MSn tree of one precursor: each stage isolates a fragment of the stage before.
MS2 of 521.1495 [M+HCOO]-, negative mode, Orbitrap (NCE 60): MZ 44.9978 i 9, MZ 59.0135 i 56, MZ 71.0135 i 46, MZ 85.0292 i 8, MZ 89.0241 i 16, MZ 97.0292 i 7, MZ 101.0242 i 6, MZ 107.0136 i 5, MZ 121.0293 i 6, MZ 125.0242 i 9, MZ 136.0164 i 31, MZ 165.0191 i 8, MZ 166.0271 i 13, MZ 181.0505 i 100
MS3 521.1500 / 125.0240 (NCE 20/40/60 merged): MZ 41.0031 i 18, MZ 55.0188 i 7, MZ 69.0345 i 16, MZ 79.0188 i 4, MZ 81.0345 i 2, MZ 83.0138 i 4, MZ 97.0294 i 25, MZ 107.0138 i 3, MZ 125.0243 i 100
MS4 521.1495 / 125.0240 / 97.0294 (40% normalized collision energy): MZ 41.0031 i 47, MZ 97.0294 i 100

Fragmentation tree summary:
C21H29O15-, minus C15H24O12 gives C6H5O3-, minus CO gives C5H5O2-
{"formula": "C20H28O13", "smiles": "c1c(OC)ccc(C(=O)OC)c1OC1OC(COC2OCC(O)C(O)C2O)C(O)C(O)C1O", "name": "Primeverin"}
